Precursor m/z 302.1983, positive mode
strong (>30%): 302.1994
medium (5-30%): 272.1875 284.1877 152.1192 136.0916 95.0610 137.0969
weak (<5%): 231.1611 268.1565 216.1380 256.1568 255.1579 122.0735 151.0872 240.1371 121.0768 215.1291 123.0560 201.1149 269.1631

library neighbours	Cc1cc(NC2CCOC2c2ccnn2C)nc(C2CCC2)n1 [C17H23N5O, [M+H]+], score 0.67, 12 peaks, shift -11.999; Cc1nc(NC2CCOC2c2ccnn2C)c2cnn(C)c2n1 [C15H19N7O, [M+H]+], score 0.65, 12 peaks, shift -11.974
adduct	[M+H]+
candidate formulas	C16H23N5O (+2.5 ppm), C15H28ClN3O (-3.5 ppm), C15H27NO5 (+7.0 ppm), C13H27N5OS (-8.7 ppm); 10 CHNOPSFCl formulas within 10 ppm
formula	C16H23N5O
fragments	284.1877 C16H22N5+, 272.1875 C15H22N5+, 268.1565 C15H18N5+, 256.1568 C14H18N5+, 152.1192 C8H14N3+, 95.0610 C5H7N2+
neutral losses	H2O (water) to 284.1877; CH2O (formaldehyde) to 272.1875
smiles	Cn1nccc1C1OCCC1Nc1cc(C(C)(C)C)ncn1
name	6-tert-butyl-N-[(2S,3S)-2-(1-methyl-1H-pyrazol-5-yl)oxolan-3-yl]pyrimidin-4-amine
instrument	Bruker timsTOF Pro 2
collision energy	stepped 20/40/60 eV
ccs	170.3
